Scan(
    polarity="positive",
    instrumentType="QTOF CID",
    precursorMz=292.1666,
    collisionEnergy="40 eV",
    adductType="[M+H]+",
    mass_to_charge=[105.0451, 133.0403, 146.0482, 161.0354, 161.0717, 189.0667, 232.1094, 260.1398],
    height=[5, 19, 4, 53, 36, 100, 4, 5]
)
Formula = C15H21N3O3
Smiles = CCN(CCOC)C(=O)c1ccc2c(c1)[nH]c(=O)n2CC
